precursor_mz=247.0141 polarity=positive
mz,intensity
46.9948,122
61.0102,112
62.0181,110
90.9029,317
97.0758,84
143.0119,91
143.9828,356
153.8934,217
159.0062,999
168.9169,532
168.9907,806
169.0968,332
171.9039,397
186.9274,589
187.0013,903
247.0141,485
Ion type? [M+Na]+
Determine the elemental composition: C9H8N2O3S
Rings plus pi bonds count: 7
Q: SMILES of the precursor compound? Cc1sc2ncc(C(=O)O)c(=O)n2c1C
Instrument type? Orbitrap ID-X
Collision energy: NCE 20/30/60 merged
